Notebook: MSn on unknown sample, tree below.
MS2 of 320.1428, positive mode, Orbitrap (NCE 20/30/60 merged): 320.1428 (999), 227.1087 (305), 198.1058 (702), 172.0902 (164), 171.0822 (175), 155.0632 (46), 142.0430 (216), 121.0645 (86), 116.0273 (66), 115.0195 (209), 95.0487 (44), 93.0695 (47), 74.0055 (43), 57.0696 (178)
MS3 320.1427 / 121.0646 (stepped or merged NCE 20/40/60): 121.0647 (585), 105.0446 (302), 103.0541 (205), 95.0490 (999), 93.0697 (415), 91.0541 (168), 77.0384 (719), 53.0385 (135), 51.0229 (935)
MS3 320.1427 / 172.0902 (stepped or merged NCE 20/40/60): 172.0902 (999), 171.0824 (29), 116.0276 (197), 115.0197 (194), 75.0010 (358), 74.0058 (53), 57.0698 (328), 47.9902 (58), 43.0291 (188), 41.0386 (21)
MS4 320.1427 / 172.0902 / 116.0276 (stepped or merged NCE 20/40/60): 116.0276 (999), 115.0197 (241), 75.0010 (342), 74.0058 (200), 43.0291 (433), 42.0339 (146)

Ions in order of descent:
C16H22N3O2S+, minus C8H13N3OS gives C8H9O+
C16H22N3O2S+, minus C9H8O2 gives C7H14N3S+, minus C4H8 gives C3H6N3S+
What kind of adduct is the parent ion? [M+H]+
Which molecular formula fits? C16H21N3O2S
Structure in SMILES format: s1c(CC(C)(C)C)nnc1NC(=O)C(C)Oc1ccccc1
Compound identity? N-[5-(2,2-dimethylpropyl)-1,3,4-thiadiazol-2-yl]-2-phenoxypropanamide
